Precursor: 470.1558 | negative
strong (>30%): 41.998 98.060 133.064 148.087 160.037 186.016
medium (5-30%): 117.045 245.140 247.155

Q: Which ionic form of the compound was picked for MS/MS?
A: [M+Cl]-
Q: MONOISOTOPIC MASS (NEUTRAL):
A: 435.1882
Q: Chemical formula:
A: C21H24F3N5O2
Q: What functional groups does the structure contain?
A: amide, urea, benzene ring, imidazole, trifluoromethyl
Q: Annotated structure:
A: O=C(NCc1nc2c(n1C)CN(C(=O)Nc1ccc(C(F)(F)F)cc1)CC2)C1CCC1
Q: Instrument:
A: Orbitrap ID-X
Q: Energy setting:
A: 60% (normalized)
